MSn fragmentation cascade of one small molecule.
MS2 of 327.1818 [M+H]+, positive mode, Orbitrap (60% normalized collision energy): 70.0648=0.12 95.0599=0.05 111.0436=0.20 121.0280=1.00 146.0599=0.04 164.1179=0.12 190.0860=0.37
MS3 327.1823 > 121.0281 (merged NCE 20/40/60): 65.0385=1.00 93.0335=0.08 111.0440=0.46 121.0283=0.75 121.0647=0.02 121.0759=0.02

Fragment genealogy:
C18H23N4O2+ -(C11H18N4)-> C7H5O2+
Question: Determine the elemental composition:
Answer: C18H22N4O2
Question: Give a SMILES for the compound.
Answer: CC(C)c1nccc(N2CCN(C(=O)c3cccc(O)c3)CC2)n1
